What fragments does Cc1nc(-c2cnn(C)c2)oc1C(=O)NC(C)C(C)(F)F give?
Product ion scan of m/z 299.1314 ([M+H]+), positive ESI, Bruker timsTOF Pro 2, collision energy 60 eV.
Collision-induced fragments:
peakList:
  81.0447: 5
  93.0453: 11
  95.0609: 17
  107.0607: 8
  108.0563: 100
  109.0401: 86
  120.0562: 7
  121.0402: 9
  123.0559: 17
  134.0714: 12
  137.0720: 6
  164.0819: 12
